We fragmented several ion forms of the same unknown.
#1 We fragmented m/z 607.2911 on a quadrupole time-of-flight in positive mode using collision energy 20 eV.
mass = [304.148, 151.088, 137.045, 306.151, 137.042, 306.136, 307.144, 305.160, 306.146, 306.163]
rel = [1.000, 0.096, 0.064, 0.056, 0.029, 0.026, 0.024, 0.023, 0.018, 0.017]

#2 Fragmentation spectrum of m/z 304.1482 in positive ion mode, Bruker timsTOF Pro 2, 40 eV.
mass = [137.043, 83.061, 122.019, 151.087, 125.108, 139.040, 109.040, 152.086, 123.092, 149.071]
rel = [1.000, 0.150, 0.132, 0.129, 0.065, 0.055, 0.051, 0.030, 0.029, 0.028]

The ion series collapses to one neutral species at 303.1419 from 607.2911 as [2M+H]+; 303.1409 from 304.1482 as [M+H]+.
formula	C16H21N3OS
fragments	from the [M+H]+ precursor, 151.087 C8H11N2O+; 137.043 C8H9S+; 125.108 C7H13N2+; 122.019 C7H6S+; 83.061 C4H7N2+
smiles	CSc1ccc(CNC(=O)c2c(C)n[nH]c2C(C)C)cc1
